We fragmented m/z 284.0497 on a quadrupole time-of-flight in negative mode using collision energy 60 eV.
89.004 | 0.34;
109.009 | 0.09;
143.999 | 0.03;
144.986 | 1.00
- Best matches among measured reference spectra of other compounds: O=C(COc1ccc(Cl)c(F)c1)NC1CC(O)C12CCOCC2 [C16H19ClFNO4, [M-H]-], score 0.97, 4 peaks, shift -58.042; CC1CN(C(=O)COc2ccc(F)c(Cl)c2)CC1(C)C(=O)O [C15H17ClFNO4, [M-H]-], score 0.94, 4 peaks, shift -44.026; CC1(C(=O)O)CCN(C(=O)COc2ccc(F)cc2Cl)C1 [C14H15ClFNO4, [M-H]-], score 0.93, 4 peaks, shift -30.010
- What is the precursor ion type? [M-H]-
- Mass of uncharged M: 285.0568
- Molecular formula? C13H13ClFNO3
- Annotate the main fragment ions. 144.986 C6H3ClFO-, 109.009 C6H2FO-, 89.004 C6HO-
- Tentative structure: O=C(COc1ccc(Cl)c(F)c1)NC1C2COCC21
